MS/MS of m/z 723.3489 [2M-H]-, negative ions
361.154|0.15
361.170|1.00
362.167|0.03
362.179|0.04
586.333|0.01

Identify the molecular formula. C18H26N4O2S. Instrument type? Bruker timsTOF Pro 2. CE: 20 eV. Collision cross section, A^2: 266.1.
